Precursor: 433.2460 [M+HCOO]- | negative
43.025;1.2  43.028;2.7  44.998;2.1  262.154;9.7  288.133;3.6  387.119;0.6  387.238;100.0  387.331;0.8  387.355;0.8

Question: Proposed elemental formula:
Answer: C21H32N4O3
Question: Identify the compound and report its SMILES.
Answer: CC(C)(C)C(=O)Nc1ccc(C(=O)NCCNC(=O)NC2CCCCC2)cc1
Question: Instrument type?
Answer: Orbitrap ID-X
Question: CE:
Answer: NCE 20%
